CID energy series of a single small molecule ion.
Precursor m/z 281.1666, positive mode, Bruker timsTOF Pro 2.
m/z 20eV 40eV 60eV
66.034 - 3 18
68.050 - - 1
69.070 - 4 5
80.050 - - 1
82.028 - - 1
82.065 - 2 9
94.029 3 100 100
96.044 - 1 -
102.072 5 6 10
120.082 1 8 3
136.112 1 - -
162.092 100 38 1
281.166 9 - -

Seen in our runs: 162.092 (C10H12NO+) tops the low-energy scan, 94.029 (C5H4NO+) tops the high-energy scan.
ADDUCT: [M+H]+
FRAGMENTS: 162.092 C10H12NO+, 94.029 C5H4NO+, 66.034 C4H4N+
FORMULA: C15H21FN2O2
SMILES: C1CCCC1n1cccc1C(=O)N1CC(F)CC1CO
